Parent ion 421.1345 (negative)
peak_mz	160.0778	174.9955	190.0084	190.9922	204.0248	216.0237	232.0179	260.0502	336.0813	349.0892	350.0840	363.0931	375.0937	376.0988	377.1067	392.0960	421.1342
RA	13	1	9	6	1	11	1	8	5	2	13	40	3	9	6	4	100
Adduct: [M-H]-
Formula: C22H22N4O3S
Smiles: C1CN(c2nc3ccc(NC(=O)c4cccc(N5CCCC5=O)c4)cc3s2)CCO1
Name: N-[2-(morpholin-4-yl)-1,3-benzothiazol-6-yl]-3-(2-oxopyrrolidin-1-yl)benzamide
Instrument: Bruker timsTOF Pro 2
Collision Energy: 40 eV
Ccs: 218.9
